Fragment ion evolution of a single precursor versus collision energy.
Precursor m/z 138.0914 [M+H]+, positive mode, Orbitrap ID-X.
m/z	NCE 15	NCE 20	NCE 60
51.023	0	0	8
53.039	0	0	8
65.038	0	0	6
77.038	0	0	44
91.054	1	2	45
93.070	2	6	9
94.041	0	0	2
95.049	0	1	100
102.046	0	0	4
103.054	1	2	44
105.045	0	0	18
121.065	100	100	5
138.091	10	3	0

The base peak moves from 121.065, C8H9O+, at the lowest energy to 95.049, C6H7O+, at the highest.
FRAGMENTS: 121.065 C8H9O+; 103.054 C8H7+; 95.049 C6H7O+; 91.054 C7H7+; 77.038 C6H5+
FORMULA: C8H11NO
CLASS: Benzene and substituted derivatives / Phenethylamines
NAME: m-Tyramine
SMILES: NCCc1cccc(O)c1
